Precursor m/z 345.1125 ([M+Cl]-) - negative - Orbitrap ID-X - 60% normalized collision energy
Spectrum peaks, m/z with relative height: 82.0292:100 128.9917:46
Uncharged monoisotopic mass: 310.1430. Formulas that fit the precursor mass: C8H20FN8O2P (0.0 ppm), C17H18N4O2 (+0.4 ppm), C17H26OS2 (+1.9 ppm); 17 CHNOPSFCl formulas within 5 ppm. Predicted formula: C17H18N4O2. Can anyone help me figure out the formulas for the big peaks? 82.0292 C4H4NO-. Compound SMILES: n1oc(C)c(C(=O)NCCCn2ccnc2)c1-c1ccccc1.
